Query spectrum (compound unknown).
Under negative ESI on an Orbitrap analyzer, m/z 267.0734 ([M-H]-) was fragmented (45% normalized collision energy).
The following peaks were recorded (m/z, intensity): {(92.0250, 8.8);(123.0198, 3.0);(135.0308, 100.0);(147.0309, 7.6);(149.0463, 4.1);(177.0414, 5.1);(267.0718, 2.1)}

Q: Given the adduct [M-H]-, what is the neutral mass? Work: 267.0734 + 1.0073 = 268.0807 Da.
16 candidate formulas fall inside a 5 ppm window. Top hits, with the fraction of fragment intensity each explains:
C10H12N4O5 -0.3 ppm, 100%
C10H20O4S2 +1.4 ppm, 91%
C11H16N4S2 -3.6 ppm, 94%
C11H13FN4OS +4.7 ppm, 94%
m/z 177.0414 -> C7H5N4O2- (from C10H12N4O5); no match within C11H16N4S2.
Most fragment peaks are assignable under C10H12N4O5, so it is kept (-0.3 ppm, RDBE 7).
Reading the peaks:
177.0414 C7H5N4O2-, loss of C3H6O3
149.0463 C6H5N4O-, loss of C4H6O4
147.0309 C6H3N4O-, loss of C4H8O4
135.0308 C5H3N4O-, loss of an anhydropentose (C5H8O4)
Annotated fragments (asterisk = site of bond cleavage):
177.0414 *C(O)C(*)n1ncc2c(O)ncnc21
149.0463 *C(*)n1ncc2c(O)ncnc21
147.0309 *C(*)n1ncc2c(O)ncnc21
135.0308 *n1ncc2c(O)ncnc21
Assign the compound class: Nucleosides, nucleotides, and analogues > Pyrazolo3,4-dpyrimidine glycosides
Spectrum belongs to (2R,3S,4R,5R)-2-(hydroxymethyl)-5-(4-hydroxypyrazolo[3,4-d]pyrimidin-1-yl)oxolane-3,4-diol (C10H12N4O5); structure given as OCC1OC(n2ncc3c(O)ncnc32)C(O)C1O.
